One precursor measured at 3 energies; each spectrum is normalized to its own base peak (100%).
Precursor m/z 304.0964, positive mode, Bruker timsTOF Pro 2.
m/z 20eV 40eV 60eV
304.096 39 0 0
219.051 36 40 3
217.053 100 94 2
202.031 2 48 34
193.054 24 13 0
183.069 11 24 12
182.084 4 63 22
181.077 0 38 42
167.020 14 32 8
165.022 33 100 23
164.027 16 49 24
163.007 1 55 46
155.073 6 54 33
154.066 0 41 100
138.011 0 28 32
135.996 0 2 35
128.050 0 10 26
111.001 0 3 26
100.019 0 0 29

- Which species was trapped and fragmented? [M+H]+
- Proposed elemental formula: C14H14ClN5O
- Structure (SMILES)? c1cn(CC2(O)CCN(c3cc(Cl)ccc3C#N)C2)nn1
